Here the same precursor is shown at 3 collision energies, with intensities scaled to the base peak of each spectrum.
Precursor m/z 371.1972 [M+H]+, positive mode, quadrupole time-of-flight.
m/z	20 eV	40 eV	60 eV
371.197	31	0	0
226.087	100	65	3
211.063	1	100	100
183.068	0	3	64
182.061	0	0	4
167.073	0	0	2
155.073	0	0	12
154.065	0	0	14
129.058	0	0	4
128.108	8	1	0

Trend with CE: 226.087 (C14H12NO2+) dominant early, 211.063 (C13H9NO2+) dominant late.
fragments	226.087 C14H12NO2+; 211.063 C13H9NO2+; 183.068 C12H9NO+; 155.073 C11H9N+; 154.065 C11H8N+
formula	C21H26N2O4
smiles	COc1ccccc1Nc1ccccc1C(=O)NCC1(CCO)CCOC1
